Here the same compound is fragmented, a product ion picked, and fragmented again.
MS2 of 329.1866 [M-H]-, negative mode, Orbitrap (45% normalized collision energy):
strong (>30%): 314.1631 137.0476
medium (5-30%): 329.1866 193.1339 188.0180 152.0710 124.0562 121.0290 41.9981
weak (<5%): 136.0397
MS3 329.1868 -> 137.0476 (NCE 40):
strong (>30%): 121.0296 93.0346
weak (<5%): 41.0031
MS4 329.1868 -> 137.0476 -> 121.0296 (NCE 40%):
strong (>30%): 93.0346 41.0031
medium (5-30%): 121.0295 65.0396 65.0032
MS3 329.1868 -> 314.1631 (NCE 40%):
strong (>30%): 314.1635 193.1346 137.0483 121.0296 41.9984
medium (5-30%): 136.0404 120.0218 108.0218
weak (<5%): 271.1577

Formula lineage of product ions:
C19H25N2O3- -(C12H18NO)-> C7H7NO2- -(H2N)-> C7H5O2-
C19H25N2O3- -(CH3)-> C18H22N2O3-
FORMULA	C19H26N2O3
SMILES	COc1ccc(CNC(=O)NC23CC4CC(CC(C4)C2)C3)cc1O
